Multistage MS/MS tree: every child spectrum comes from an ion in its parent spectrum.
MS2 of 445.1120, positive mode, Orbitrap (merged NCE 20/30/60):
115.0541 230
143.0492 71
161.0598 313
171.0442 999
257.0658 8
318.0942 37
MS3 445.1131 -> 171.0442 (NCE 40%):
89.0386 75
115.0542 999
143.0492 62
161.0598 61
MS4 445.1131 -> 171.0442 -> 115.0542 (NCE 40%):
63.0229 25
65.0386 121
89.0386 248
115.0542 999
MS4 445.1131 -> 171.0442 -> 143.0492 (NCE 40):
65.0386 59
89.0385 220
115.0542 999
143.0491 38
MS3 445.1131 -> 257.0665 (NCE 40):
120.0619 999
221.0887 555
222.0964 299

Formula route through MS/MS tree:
C23H20ClF2N2O3+ -(C12H13ClF2N2O)-> C11H7O2+ -(C2O2)-> C9H7+
C23H20ClF2N2O3+ -(C12H13ClF2N2O)-> C11H7O2+ -(CO)-> C10H7O+
C23H20ClF2N2O3+ -(C11H8O3)-> C12H12ClF2N2+
Adduct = [M+H]+
Formula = C23H19ClF2N2O3
Smiles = O=C(Nc1ccc(Cl)cc1)C1CN(C(=O)c2cccc(-c3ccco3)c2)CC(F)(F)C1
